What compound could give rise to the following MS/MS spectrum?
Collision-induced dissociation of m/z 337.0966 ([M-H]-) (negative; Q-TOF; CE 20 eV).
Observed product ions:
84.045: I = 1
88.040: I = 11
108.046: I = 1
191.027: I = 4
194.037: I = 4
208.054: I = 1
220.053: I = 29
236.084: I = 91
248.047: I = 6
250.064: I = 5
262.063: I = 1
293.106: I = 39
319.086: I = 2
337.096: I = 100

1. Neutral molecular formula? C16H19ClN2O4
2. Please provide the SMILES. C(=O)(C1CCC(=O)N(C)C1c1cccc(Cl)c1)N(C)CC(=O)O
